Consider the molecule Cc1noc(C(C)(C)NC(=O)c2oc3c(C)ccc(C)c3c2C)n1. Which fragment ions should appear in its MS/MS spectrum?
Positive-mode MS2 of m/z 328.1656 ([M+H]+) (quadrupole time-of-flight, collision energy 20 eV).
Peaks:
125.072 2, 187.076 100, 204.103 5, 244.134 12, 328.167 7
